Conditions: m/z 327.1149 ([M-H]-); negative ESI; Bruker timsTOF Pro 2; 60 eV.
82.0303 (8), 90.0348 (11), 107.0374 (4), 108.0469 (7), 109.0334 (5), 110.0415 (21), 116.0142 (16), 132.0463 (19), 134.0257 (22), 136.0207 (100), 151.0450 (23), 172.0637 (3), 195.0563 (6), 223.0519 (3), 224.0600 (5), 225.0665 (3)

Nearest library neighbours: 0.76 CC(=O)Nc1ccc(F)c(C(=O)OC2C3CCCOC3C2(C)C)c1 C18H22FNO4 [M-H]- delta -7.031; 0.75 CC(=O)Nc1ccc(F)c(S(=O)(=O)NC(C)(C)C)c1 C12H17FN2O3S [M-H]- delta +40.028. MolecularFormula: C18H17FN2O3. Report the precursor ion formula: C18H16FN2O3-. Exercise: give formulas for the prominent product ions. 151.0450 C8H6FNO-; 136.0207 C7H3FNO-; 116.0142 C7H2NO-; 110.0415 C6H5FN-; 90.0348 C6H4N-. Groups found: amide; benzene ring; aryl fluoride. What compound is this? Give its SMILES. CC(=O)Nc1ccc(F)c(C(=O)N2c3ccccc3OCC2C)c1.
